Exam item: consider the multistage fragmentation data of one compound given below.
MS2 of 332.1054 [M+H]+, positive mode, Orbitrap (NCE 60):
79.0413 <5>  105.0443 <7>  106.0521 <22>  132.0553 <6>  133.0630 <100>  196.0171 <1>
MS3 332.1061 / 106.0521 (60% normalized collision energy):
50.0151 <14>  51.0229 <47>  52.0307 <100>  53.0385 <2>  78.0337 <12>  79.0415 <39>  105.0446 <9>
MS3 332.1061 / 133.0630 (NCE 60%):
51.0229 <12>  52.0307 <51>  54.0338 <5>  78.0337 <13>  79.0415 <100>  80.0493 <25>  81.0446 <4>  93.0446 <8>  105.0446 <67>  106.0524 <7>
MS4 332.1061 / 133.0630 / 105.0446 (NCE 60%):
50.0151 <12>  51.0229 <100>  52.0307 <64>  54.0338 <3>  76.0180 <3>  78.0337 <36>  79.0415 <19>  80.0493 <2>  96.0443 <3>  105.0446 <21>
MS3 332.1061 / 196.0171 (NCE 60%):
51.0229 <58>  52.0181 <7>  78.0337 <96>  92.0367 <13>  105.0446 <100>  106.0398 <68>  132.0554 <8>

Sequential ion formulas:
C16H18N3O3S+, minus C9H11O3S gives C7H7N3+, minus CH2N gives C6H5N2+
C16H18N3O3S+, minus C9H12O gives C7H6N3O2S+
{"formula": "C16H17N3O3S", "smiles": "CCOc1ccc(S(=O)(=O)Nc2ccn3nccc3c2)cc1C"}
